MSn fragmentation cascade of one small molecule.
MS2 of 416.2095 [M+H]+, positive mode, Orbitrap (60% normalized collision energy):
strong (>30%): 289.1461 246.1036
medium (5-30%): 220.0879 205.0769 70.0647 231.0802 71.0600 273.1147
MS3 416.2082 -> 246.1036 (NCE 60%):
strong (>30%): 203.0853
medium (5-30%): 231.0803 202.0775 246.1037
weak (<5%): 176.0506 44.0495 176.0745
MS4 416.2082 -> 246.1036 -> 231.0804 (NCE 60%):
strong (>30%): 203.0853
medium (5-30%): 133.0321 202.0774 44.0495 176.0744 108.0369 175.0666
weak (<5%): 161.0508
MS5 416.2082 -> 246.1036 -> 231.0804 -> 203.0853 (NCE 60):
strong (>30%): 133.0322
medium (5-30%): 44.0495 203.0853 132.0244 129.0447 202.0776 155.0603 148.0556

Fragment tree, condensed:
C21H27FN5O3+ -(C8H14N2O2)-> C13H13FN3O+ -(CH3)-> C12H10FN3O+ -(CO)-> C11H10FN3+
Which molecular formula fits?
C21H26FN5O3
What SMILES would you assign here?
O=C(NC1CCOCC1)N1CCN(c2ncnc(-c3ccc(OC)cc3)c2F)CC1
